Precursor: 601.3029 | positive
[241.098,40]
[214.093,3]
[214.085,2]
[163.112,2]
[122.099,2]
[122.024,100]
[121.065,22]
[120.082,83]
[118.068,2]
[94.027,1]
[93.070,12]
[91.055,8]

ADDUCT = [2M+H]+
FORMULA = C17H20N2O3
FRAGMENTS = 241.098 C14H13N2O2+, 122.024 C6H4NO2+, 120.082 C8H10N+
GROUPS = amide, benzene ring, pyridine
SMILES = CC(C)OCc1ccc(CNC(=O)c2ccc(O)nc2)cc1
INSTRUMENT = Bruker timsTOF Pro 2
COLLISION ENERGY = 60 eV
CCS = 244.7
